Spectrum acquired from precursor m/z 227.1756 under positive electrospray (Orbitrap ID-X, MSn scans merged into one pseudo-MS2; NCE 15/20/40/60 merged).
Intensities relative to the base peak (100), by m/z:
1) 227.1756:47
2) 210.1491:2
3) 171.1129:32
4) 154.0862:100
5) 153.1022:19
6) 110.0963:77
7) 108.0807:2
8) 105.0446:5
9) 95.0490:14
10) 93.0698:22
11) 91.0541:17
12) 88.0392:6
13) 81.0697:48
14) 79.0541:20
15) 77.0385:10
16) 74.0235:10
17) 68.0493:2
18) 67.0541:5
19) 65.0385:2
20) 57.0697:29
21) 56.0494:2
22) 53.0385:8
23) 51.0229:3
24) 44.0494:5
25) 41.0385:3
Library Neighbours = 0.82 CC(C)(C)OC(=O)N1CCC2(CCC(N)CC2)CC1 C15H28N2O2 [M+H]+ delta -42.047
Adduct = [M+H]+
Formula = C12H22N2O2
Fragments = 171.1129 C8H15N2O2+; 154.0862 C8H12NO2+; 110.0963 C7H12N+; 81.0697 C6H9+; 57.0697 C4H9+
Diagnostic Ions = 57.0697 = butyl cation
Smiles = CC(C)(C)OC(=O)N1CC2CC(N)CC2C1
